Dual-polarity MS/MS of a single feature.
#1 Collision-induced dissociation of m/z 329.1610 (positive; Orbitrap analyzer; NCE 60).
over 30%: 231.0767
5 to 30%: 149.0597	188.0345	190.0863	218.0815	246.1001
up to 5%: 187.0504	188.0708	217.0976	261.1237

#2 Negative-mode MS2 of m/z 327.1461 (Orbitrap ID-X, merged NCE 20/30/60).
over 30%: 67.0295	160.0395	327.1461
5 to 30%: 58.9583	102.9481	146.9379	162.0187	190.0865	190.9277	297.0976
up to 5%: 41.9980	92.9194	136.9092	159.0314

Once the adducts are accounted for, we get 328.1537 from 329.1610 as [M+H]+; 328.1534 from 327.1461 as [M-H]-.
1. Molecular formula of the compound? C17H20N4O3
2. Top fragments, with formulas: from the [M-H]- precursor, 190.0865 C11H12NO2-, 67.0295 C3H3N2-, 41.9980 CNO-
3. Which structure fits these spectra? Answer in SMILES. COc1ccc(OC)c2c1cc(C(=O)NCCn1ccnc1)n2C
